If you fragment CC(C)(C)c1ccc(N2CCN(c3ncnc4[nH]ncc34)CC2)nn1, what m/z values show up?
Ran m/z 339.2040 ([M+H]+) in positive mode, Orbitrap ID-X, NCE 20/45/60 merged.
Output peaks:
Big peaks (> 30 %): 162.0772	178.1338	339.2036
Mid-size peaks (5–30 %): 163.1101	188.0930	189.1259	204.1495
Small peaks (≤ 5 %): 148.0866
